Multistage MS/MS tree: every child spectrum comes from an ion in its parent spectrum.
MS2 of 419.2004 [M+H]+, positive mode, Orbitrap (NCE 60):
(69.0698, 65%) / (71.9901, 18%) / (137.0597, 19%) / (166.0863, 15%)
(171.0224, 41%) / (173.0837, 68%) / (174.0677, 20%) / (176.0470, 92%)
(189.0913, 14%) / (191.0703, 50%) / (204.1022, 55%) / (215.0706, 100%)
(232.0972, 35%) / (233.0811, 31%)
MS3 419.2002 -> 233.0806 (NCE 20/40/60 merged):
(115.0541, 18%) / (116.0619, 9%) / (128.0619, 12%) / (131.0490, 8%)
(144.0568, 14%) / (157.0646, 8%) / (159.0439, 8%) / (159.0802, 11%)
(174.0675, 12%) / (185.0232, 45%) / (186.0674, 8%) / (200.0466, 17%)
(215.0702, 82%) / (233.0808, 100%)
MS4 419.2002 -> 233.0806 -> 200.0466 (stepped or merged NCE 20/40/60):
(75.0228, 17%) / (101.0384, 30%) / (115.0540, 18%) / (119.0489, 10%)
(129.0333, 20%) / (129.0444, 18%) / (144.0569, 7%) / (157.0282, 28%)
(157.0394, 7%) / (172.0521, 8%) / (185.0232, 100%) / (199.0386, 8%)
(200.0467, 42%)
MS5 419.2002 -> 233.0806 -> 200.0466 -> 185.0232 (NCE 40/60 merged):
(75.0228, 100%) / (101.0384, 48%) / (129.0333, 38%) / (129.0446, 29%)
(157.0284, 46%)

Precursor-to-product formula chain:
C22H31N2O4S+ -(C9H18N2S)-> C13H13O4+ -(CH5O)-> C12H8O3+ -(CH3)-> C11H5O3+
1. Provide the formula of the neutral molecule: C22H30N2O4S
2. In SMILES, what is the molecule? COc1ccc(OC)c(C2NC(=S)NC(C)=C2C(=O)OC2CCC(C)C(C)C2)c1
